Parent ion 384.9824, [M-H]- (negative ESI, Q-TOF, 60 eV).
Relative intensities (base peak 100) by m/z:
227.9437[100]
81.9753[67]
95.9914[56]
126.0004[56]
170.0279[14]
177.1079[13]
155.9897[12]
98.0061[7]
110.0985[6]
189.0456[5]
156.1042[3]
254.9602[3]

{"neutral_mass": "385.9895", "precursor_ion": "C15H11Cl2N2O4S-", "formula": "C15H12Cl2N2O4S", "rdbe": "10", "smiles": "O=C(O)C1CN(C(=O)c2csc(-c3ccc(Cl)c(Cl)c3)n2)CCO1"}
